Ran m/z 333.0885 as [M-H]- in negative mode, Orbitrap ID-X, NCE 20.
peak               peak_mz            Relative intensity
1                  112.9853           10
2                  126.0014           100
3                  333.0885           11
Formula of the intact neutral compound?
C14H17F3N2O2S
Which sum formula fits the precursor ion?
C14H16F3N2O2S-
What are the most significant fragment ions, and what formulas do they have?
126.0014 C5H4NOS-
Enter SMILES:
NC(=O)c1ccc(C(=O)NCC2CCC(C(F)(F)F)CC2)s1
